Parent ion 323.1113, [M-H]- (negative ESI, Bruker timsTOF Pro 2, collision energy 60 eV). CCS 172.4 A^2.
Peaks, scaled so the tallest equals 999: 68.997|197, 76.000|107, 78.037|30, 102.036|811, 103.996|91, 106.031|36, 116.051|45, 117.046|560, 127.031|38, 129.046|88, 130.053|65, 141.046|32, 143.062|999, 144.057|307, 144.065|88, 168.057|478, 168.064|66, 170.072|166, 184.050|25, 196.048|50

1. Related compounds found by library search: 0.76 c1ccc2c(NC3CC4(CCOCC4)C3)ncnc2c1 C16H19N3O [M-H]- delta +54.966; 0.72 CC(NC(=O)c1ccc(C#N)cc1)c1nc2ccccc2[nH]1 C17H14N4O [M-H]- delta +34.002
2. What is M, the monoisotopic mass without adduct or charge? 324.1198
3. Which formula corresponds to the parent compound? C15H15F3N4O
4. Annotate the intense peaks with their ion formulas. 170.072 C10H8N3-; 144.057 C8H6N3-; 102.036 C4H5FNO-; 76.000 C2F2N-; 68.997 CF3-
5. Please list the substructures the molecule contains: amide; benzene ring; pyrrolidine; trifluoromethyl
6. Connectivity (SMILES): O=C(NCC(F)(F)F)C1CCCN1c1cnc2ccccc2n1
7. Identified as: 1-(quinoxalin-2-yl)-N-(2,2,2-trifluoroethyl)pyrrolidine-2-carboxamide
